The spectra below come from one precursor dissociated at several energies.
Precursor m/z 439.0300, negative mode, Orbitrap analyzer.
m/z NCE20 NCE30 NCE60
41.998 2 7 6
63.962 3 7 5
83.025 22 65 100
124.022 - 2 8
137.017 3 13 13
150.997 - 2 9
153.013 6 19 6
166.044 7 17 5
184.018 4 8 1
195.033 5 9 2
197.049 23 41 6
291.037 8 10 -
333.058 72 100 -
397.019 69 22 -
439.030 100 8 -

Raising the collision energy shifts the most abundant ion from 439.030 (C17H16ClN4O4S2-) to 83.025 (C3H3N2O-).
Adduct: [M-H]-
Formula: C17H17ClN4O4S2
Smiles: Cc1nc(-c2cc(S(=O)(=O)NCC(=O)NCc3ccccc3Cl)c(C)s2)no1
Name: N-[(2-CHLOROPHENYL)METHYL]-2-[2-METHYL-5-(5-METHYL-1,2,4-OXADIAZOL-3-YL)THIOPHENE-3-SULFONAMIDO]ACETAMIDE
